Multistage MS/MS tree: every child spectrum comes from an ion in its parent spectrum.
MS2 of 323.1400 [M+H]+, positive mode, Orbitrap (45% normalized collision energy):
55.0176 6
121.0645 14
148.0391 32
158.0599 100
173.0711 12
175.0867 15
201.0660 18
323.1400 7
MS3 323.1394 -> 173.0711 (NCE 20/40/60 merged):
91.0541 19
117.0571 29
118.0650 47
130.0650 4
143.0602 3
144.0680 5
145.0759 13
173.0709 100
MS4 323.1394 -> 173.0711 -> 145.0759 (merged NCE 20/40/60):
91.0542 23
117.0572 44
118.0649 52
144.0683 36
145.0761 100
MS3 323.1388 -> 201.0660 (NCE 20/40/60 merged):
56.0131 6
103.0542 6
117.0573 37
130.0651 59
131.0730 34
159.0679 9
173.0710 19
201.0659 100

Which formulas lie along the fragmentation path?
C19H19N2O3+ -(C9H10O2)-> C10H9N2O+ -(CO)-> C9H9N2+
C19H19N2O3+ -(C8H10O)-> C11H9N2O2+
formula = C19H18N2O3
smiles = COc1ccccc1CC(=O)NCc1ccc(-c2ccco2)nc1
